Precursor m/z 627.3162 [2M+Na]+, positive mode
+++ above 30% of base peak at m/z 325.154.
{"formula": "C17H22N2O3", "instrument": "Bruker timsTOF Pro 2", "collision_energy": "20/40/60 eV combined", "ccs": "247.4"}
